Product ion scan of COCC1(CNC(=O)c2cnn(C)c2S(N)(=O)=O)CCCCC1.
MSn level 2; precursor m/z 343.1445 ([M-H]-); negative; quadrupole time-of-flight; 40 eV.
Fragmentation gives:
ProductMz	rel. int.	Ion
77.9650	66	NO2S-
79.9807	7	H2NO2S-
81.0450	4	C4H5N2-
96.0562	9	C4H6N3-
160.0188	100	C4H6N3O2S-
343.1447	70	C14H23N4O4S-
Collision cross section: 189.0
